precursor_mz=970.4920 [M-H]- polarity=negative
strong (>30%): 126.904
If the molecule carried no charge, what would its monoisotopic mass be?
971.4992
Predicted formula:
C20H4Cl4I4O5
Diagnostic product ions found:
126.904 = iodide
Double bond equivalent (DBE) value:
15
Functional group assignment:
lactone; phenol; benzene ring; aryl chloride
Compound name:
Rose Bengal lactone
Tentative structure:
O=C1OC2(c3cc(I)c(O)c(I)c3Oc3c2cc(I)c(O)c3I)c2c(Cl)c(Cl)c(Cl)c(Cl)c21
MS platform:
Orbitrap ID-X
Which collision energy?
NCE 20%
